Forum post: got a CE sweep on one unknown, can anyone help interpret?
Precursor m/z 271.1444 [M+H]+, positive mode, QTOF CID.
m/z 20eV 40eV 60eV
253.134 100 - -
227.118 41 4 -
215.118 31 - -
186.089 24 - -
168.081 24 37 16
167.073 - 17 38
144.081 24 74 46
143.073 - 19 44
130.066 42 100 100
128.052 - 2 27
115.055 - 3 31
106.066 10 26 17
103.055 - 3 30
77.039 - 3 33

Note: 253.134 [C16H17N2O+] is the top peak at low CE, replaced by 130.066 [C9H8N+] once the energy is high.
{"fragments": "253.134 C16H17N2O+, 227.118 C14H15N2O+, 215.118 C13H15N2O+, 168.081 C12H10N+, 167.073 C12H9N+, 144.081 C10H10N+, 143.073 C10H9N+, 130.066 C9H8N+", "formula": "C16H18N2O2", "smiles": "c1ccc(N(CC(=O)NCC=C)Cc2ccco2)cc1"}
